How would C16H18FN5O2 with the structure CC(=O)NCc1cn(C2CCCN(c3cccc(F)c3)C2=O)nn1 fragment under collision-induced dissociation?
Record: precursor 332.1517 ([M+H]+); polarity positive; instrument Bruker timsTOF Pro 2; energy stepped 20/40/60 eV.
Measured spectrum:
# Ion m/z  INTENSITY
96.0441  444
122.0406  219
124.0560  535
164.0875  999
192.0831  257
245.1087  368
262.1351  343
332.1520  255
CCS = 181.1
